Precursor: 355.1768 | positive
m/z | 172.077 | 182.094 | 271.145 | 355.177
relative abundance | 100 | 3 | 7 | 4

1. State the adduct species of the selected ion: [M+H]+
2. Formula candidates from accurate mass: C19H22N4O3 (+0.9 ppm), C18H26O7 (+4.7 ppm), C10H27N8O2PS (-5.7 ppm), C17H32Cl2O3 (-9.4 ppm); 54 CHNOPSFCl formulas within 10 ppm
3. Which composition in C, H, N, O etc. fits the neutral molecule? C19H22N4O3
4. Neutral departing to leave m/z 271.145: C3H4N2O
5. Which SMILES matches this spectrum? COC1CC(c2nnc(C)o2)N(C(=O)c2cc3c(C)cc(C)cc3[nH]2)C1
6. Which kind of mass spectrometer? Bruker timsTOF Pro 2
7. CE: 20 eV
8. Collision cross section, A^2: 189.9
